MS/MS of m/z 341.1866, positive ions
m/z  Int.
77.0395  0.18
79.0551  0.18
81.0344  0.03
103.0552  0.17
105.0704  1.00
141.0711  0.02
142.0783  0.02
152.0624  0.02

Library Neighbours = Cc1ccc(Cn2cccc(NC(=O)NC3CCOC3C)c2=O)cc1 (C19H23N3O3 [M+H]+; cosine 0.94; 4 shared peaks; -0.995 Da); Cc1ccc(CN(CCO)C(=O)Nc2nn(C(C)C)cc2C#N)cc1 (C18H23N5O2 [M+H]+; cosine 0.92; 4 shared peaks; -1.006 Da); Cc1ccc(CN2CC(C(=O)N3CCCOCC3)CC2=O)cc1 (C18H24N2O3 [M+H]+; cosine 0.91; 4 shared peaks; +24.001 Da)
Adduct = [M+H]+
Formula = C20H24N2O3
Smiles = CCN(Cc1ccoc1)C(=O)C1CCC(=O)N1Cc1ccc(C)cc1
Instrument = Bruker timsTOF Pro 2
Collision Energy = 60 eV
Ccs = 180.8
